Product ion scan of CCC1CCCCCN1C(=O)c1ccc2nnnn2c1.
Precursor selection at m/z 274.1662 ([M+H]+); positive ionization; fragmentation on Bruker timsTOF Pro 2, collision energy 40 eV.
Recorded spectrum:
# tall [> 30 %]
126.1284 [C8H16N+]
# medium [5–30 %]
80.0496 [C5H6N+] / 81.0572 [C5H7N+] / 81.0713 [C6H9+] / 84.0794 [C5H10N+] / 92.0370 / 93.0465 / 94.0281 / 94.0675 [C6H8N+] / 96.0803 [C6H10N+] / 107.0610 / 118.0428 / 121.0391 / 121.0769 / 131.0741 / 132.0700 / 152.1041 / 185.1105
# short [≤ 5 %]
147.0548
